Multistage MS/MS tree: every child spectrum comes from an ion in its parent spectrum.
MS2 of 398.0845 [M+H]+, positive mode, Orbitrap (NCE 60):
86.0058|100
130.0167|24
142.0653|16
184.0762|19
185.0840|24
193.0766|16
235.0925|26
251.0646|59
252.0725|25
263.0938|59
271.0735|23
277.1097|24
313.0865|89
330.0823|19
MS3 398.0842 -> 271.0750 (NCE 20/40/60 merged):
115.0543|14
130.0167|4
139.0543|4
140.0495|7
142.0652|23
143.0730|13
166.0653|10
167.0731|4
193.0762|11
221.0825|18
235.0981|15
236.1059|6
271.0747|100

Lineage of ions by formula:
C19H17ClN5OS+ -(C5H5NOS)-> C14H12ClN4+
Formula: C19H16ClN5OS
Smiles: CC(O)(C#Cc1ccc2c(c1)N(c1nc(N)ncc1Cl)CC2)c1nccs1
